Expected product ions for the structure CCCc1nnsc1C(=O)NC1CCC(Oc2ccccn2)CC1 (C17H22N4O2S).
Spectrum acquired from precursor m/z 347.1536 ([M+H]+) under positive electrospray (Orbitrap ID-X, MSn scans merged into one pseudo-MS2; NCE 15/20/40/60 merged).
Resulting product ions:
ABUNDANT (> 30 %): [252.1167 [C12H18N3OS+]; 224.1105; 96.0443 [C5H6NO+]; 81.0697 [C6H9+]; 79.0541 [C6H7+]; 78.0337 [C5H4N+]]
LESS ABUNDANT (5–30 %): [182.0635; 144.0477; 127.0211; 110.0599 [C6H8NO+]; 101.0419; 99.0261; 98.0964 [C6H12N+]; 67.0541 [C5H7+]; 65.0385 [C5H5+]; 58.9949; 55.0542 [C4H7+]; 53.0385 [C4H5+]; 51.0229 [C4H3+]]
LOW ABUNDANCE (≤ 5 %): [129.0479 [C5H9N2S+]]
